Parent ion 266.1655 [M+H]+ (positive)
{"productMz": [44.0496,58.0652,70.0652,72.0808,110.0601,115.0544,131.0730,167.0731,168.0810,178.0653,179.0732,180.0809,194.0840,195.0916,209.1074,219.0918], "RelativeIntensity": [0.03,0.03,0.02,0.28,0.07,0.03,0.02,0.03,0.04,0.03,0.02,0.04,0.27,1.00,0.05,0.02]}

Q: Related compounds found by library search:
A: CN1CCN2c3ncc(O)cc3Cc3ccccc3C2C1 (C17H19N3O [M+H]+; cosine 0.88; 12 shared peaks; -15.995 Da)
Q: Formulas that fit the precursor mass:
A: C17H19N3 (+1.2 ppm), C7H17F2N9 (+2.7 ppm), C14H20FN3O (-3.1 ppm); 4 CHNOPSFCl formulas within 5 ppm
Q: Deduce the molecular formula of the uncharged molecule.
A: C17H19N3
Q: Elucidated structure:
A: CN1CCN2c3ncccc3Cc3ccccc3C2C1
Q: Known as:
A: mirtazapine
Q: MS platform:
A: Orbitrap ID-X
Q: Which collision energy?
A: NCE 60%
